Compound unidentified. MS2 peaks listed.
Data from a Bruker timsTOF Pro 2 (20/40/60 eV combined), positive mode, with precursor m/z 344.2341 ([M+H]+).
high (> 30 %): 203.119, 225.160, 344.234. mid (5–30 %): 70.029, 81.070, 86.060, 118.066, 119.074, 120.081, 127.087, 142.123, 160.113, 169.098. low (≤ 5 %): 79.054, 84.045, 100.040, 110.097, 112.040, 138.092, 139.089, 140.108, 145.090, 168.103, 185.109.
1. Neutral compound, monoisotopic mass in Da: 343.2260
2. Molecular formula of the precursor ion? C20H30N3O2+
3. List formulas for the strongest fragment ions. 225.160 C12H21N2O2+; 203.119 C12H15N2O+; 160.113 C11H14N+; 142.123 C8H16NO+; 120.081 C8H10N+; 119.074 C8H9N+; 118.066 C8H8N+; 86.060 C4H8NO+
4. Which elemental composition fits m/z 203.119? C12H15N2O+
5. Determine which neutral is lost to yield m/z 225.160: C8H9N
6. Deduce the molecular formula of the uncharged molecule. C20H29N3O2
7. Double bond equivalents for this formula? 8
8. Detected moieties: aniline nitrogen; urea; benzene ring; morpholine
9. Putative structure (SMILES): CC(CNC(=O)N1CCOCC1CC1CC1)N1CCc2ccccc21
